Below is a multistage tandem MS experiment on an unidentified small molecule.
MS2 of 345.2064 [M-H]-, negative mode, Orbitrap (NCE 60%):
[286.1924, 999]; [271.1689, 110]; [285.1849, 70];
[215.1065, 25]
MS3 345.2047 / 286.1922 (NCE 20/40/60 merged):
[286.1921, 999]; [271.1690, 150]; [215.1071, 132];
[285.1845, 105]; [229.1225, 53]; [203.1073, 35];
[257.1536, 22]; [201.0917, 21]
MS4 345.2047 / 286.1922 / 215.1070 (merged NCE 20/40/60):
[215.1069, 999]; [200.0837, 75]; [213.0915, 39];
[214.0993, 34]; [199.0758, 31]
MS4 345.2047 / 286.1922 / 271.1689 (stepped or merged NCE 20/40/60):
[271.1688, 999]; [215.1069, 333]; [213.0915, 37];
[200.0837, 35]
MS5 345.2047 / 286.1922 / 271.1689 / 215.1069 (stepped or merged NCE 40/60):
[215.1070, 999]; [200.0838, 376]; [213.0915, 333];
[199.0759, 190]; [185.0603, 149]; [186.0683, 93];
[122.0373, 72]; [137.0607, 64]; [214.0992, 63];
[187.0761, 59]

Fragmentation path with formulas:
C21H29O4-, minus C2H3O2 gives C19H26O2-, minus C5H11 gives C14H15O2-
C21H29O4-, minus C2H3O2 gives C19H26O2-, minus CH3 gives C18H23O2-, minus C4H8 gives C14H15O2-
formula: C21H30O4
np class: Terpenoids / Diterpenoids
name: 12-O-Methylcarnosic acid
smiles: CC(C)c1cc2c(c(O)c1OC)C1(C(=O)O)CCCC(C)(C)C1CC2
main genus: Salvia
